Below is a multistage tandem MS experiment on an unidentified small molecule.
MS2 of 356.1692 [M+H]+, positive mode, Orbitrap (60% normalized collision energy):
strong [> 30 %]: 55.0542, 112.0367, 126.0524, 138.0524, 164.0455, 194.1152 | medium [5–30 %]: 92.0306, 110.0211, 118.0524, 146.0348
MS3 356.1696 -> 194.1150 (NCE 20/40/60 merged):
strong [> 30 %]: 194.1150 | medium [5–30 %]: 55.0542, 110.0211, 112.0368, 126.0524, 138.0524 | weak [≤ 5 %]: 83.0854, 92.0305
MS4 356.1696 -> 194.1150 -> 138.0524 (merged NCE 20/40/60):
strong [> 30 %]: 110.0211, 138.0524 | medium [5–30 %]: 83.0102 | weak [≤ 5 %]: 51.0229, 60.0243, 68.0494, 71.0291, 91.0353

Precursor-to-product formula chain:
C16H21F3N5O+ -(C7H6N4O)-> C9H15F3N+ -(C4H8)-> C5H7F3N+
Proposed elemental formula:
C16H20F3N5O
What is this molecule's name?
N-{1-[1-(2,2,2-trifluoroethyl)piperidin-4-yl]ethyl}pyrazolo[1,5-a]pyrimidine-2-carboxamide
Inferred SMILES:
CC(NC(=O)c1cc2ncccn2n1)C1CCN(CC(F)(F)F)CC1
